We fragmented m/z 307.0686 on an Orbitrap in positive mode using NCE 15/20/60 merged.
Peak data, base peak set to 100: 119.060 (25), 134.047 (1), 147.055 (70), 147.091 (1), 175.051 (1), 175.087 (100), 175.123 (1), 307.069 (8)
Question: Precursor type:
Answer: [M+H]+
Question: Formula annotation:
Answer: C13H14N4OS2
Question: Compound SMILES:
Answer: n1(CCCSc2nnc(C)s2)c(=O)[nH]c2ccccc21
Question: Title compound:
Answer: 1-{3-[(5-methyl-1,3,4-thiadiazol-2-yl)sulfanyl]propyl}-1,3-dihydro-2H-benzimidazol-2-one
